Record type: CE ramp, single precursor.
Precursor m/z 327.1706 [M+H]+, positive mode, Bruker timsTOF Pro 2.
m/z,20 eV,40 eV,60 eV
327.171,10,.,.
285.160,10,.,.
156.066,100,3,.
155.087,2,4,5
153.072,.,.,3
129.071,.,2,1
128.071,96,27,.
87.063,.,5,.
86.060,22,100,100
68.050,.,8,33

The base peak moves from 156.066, C7H10NO3+, at the lowest energy to 86.060, C4H8NO+, at the highest.
FRAGMENTS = 156.066 C7H10NO3+, 128.071 C6H10NO2+, 86.060 C4H8NO+, 68.050 C4H6N+
FORMULA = C19H22N2O3
SMILES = CC(=O)N1CC(O)CC1C(=O)NCCc1cccc2ccccc12
